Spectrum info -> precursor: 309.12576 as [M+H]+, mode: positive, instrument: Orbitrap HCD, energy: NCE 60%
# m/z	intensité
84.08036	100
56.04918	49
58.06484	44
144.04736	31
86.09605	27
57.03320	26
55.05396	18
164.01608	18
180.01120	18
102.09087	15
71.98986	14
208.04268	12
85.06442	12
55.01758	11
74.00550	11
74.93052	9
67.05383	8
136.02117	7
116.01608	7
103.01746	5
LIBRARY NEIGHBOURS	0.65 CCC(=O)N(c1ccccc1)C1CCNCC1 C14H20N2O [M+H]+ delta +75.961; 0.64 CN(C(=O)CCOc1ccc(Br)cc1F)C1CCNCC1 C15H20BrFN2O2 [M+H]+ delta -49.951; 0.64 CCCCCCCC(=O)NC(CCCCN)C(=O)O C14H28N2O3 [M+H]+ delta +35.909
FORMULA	C15H20N2O3S
SMILES	c1(C(=O)OCC)ccc(NC(=S)N2CCC(O)CC2)cc1
